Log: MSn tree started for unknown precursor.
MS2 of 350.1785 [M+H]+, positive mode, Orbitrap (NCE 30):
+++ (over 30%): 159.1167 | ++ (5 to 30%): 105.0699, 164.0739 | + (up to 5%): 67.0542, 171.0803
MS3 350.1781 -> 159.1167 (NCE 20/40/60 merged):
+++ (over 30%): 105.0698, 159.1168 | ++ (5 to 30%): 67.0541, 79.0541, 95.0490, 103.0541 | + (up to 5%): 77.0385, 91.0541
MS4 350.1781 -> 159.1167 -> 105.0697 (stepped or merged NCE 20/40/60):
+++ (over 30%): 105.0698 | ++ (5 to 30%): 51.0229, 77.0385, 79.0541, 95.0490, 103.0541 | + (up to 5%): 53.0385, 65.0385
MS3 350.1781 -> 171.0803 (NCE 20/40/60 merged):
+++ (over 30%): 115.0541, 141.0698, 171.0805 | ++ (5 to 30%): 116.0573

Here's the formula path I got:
C19H28NO3S+ -(C7H13NO3S)-> C12H15+ -(C4H6)-> C8H9+
C19H28NO3S+ -(C7H17NO2S)-> C12H11O+
What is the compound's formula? C19H27NO3S
Deduced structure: Cc1cccc(C2(C(=O)N3CCCC(S(C)(=O)=O)C3)CCCC2)c1
